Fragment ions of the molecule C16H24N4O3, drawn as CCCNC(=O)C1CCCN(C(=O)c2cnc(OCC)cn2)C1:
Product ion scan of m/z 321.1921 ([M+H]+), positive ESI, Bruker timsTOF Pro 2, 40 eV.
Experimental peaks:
82.065	3	C5H8N+
84.081	6	C5H10N+
95.024	41	C4H3N2O+
111.093	9	C6H11N2+
123.019	59	C5H3N2O2+
123.056	91	C6H7N2O+
132.082	2
150.067	4	C7H8N3O+
151.051	100	C7H7N2O2+
153.139	28	C9H17N2+
154.122	2	C9H16NO+
175.123	2
CCS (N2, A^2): 179.9
